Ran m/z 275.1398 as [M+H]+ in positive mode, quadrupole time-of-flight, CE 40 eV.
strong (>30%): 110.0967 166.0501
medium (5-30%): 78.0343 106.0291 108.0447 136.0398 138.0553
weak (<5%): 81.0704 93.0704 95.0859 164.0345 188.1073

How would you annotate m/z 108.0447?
C6H6NO+
Precursor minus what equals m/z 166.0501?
C7H11N
Elemental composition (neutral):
C15H18N2O3
What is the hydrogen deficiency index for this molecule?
8
Moieties:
ester; amide; methoxy; pyridine; pyrrolidine
Report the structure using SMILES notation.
C(=O)(c1cncc(C(=O)OC)c1)N1CC2CCCC2C1
Name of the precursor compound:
methyl 5-[(3aR,6aS)-octahydrocyclopenta[c]pyrrole-2-carbonyl]pyridine-3-carboxylate
